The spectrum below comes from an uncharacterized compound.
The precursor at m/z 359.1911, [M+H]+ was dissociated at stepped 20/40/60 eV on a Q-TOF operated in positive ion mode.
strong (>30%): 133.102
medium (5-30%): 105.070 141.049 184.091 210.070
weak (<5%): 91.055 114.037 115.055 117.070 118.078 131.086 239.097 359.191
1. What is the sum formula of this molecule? C19H26N4OS
2. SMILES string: c1(C)cc(C)c(CNC(=O)N2CCN(c3nc(C)cs3)CC2)c(C)c1
